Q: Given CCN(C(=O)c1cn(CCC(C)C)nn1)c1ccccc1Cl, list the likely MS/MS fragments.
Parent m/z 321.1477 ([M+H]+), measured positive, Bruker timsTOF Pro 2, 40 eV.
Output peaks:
{"peaks": [[201.103, 100.0], [215.119, 75.0], [171.056, 37.9], [133.053, 34.4], [172.067, 32.5], [161.084, 32.4], [162.092, 31.1], [173.073, 30.2], [158.061, 29.3], [168.022, 26.0], [196.053, 24.3], [207.033, 21.8], [174.092, 21.2], [160.074, 20.7], [98.097, 20.4], [188.100, 19.3]]}
Ion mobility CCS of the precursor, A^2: 171.9
